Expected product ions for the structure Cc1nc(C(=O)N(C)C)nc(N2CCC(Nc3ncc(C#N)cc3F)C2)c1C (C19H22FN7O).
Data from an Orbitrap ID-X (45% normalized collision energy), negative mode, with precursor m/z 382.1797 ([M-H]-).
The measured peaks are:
91.030:94[C5H3N2-] 116.025:55[C6H2N3-] 129.045:154[C8H5N2-] 135.036:504[C7H4FN2-] 136.031:585[C6H3FN3-] 149.051:59[C8H6FN2-] 156.056:999[C9H6N3-] 165.114:57[C8H13N4-] 174.047:94[C9H5FN3-] 176.062:673[C9H7FN3-] 193.109:335[C9H13N4O-] 219.124:71[C11H15N4O-]
